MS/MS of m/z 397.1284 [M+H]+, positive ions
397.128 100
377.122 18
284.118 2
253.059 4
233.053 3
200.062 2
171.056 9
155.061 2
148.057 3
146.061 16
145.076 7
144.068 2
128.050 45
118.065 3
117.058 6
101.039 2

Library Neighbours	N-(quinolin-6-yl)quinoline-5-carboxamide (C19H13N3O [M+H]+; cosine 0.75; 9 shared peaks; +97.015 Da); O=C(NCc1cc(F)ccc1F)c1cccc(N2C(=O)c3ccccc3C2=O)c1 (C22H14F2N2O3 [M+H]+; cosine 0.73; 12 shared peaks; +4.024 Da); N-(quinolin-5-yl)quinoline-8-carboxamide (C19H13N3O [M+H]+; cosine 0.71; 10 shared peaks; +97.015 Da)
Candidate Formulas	C21H15F3N4O (+3.4 ppm), C16H22ClN6O2P (-4.8 ppm), C16H22F2O9 (-5.2 ppm), C16H24F3N2O2PS (-9.3 ppm); 171 CHNOPSFCl formulas within 10 ppm
Formula	C21H15F3N4O
Smiles	Cc1ccccc1-n1ncc(C(=O)Nc2ccc3ncccc3c2)c1C(F)(F)F
Instrument	Bruker timsTOF Pro 2
Collision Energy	stepped 20/40/60 eV
Ccs	196.1
